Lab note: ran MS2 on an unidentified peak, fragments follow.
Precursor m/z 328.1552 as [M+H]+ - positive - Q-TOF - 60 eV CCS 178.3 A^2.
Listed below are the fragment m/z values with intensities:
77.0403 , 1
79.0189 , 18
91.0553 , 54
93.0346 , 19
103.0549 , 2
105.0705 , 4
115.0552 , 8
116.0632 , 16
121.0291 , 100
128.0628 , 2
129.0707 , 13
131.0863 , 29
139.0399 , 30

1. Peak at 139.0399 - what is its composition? C7H7O3+
2. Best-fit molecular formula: C19H21NO4
3. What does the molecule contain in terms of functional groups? carboxylic acid, amide, benzene ring, furan
4. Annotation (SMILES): Cc1ccccc1C1(C(=O)N(C)Cc2cc(C(=O)O)c(C)o2)CC1
